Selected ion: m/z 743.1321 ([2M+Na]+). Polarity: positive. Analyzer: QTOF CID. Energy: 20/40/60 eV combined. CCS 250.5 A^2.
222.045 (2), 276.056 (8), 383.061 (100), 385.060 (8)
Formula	C13H14F2N4O4S
Groups	sulfonamide; pyridine
Smiles	CN1CCC(c2nc(-c3ccc(OCC(F)F)cn3)no2)S1(=O)=O
